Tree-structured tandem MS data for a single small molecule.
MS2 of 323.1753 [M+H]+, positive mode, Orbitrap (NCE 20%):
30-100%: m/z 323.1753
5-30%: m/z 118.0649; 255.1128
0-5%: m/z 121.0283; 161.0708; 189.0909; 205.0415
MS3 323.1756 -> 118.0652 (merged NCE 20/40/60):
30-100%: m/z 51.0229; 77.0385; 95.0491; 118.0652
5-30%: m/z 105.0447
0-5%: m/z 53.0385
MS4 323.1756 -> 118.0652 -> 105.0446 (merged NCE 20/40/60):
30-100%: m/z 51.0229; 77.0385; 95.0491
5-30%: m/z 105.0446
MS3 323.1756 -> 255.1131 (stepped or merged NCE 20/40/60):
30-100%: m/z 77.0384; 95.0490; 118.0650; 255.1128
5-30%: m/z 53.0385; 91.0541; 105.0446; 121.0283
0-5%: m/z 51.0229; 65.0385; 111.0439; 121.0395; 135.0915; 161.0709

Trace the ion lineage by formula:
C20H23N2O2+ -(C12H15NO2)-> C8H8N+
C20H23N2O2+ -(C5H8)-> C15H15N2O2+
{"formula": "C20H22N2O2", "name": "4-(cyclopentyloxy)-N'-(1-phenylethylidene)benzohydrazide", "smiles": "C(C)(=NNC(=O)c1ccc(OC2CCCC2)cc1)c1ccccc1"}
